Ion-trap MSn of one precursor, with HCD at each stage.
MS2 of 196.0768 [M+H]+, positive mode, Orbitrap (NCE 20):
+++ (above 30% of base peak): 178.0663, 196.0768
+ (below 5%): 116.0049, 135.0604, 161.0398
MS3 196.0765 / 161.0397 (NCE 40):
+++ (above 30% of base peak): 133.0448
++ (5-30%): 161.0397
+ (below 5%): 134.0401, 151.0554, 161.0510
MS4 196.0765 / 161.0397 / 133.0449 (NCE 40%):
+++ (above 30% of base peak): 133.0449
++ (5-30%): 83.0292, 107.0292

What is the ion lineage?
C10H11FNO2+, minus H5NO gives C10H6FO+, minus CO gives C9H6F+
Suggest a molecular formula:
C10H10FNO2
What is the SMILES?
C1NCCc2c(F)ccc(C(=O)O)c21
